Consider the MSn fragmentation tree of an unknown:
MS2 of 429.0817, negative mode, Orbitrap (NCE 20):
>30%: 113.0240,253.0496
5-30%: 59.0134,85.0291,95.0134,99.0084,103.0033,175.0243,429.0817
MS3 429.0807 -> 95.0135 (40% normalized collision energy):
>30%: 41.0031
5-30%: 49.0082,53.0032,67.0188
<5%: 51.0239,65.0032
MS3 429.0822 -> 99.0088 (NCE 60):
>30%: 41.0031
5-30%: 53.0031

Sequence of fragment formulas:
C21H17O10- -(C16H14O8)-> C5H3O2-
C21H17O10- -(C17H14O7)-> C4H3O3-
Adduct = [M-H]-
Formula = C21H18O10
Smiles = O=C(O)C1OC(Oc2cc(O)c3c(=O)cc(-c4ccccc4)oc3c2)C(O)C(O)C1O
Name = Chrysin 7-glucuronide
